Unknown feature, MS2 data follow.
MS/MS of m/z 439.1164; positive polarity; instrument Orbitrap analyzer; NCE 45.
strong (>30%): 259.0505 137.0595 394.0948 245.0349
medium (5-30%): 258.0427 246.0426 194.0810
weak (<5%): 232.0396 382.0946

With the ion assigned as [M+H]+, the free molecule has mass 439.1164 - 1.0073 = 438.1091.
Elemental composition C22H19ClN4O4 (-0.8 ppm, RDBE 15), picked from 145 formulas within 5 ppm.
Consistent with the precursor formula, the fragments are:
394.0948 C21H17ClN3O3+, loss of formamide (or NH3 + CO) (CH3NO)
382.0946 C20H17ClN3O3+, loss of C2H3NO
258.0427 C13H9ClN3O+, loss of C9H11NO3
246.0426 C12H9ClN3O+, loss of C10H11NO3
194.0810 C10H12NO3+, loss of C12H8ClN3O
137.0595 C8H9O2+, loss of C14H11ClN4O2
In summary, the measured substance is COc1cc(CNc2ccc(Cl)c(-c3nc4ncccc4o3)c2)ccc1OCC(N)=O, of composition C22H19ClN4O4.
